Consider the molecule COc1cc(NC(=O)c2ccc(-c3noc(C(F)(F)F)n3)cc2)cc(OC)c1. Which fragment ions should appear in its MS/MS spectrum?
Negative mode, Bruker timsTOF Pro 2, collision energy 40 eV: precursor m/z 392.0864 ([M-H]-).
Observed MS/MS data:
strong (>30%): 136.997 280.073
medium (5-30%): 116.038 265.049
weak (<5%): 142.041 213.028 249.054 279.066 294.088
